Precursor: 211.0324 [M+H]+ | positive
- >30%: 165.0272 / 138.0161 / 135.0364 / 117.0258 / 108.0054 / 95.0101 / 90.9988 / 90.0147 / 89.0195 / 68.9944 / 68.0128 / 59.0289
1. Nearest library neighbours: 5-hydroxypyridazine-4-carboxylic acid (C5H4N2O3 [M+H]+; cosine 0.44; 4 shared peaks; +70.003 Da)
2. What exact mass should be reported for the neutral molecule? 210.0252
3. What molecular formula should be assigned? C6H5F3N2O3
4. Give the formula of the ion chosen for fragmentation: C6H6F3N2O3+
5. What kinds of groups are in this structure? carboxylic acid; lactam; trifluoromethyl
6. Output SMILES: O=C(O)CN1N=C(C(F)(F)F)CC1=O
7. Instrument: Orbitrap ID-X
8. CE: NCE 60%
